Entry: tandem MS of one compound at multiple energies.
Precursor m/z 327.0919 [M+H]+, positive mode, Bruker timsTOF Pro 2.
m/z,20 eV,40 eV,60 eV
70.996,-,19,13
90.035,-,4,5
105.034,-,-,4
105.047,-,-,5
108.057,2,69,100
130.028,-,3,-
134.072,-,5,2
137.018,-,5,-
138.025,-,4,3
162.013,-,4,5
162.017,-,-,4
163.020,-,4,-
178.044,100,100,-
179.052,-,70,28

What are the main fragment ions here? 178.044 C8H8N3S+. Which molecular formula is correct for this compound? C16H14N4O2S. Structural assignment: COc1cc(C#N)ccc1OCc1csc(-c2cnn(C)c2)n1. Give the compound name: 3-methoxy-4-{[2-(1-methyl-1H-pyrazol-4-yl)-1,3-thiazol-4-yl]methoxy}benzonitrile.
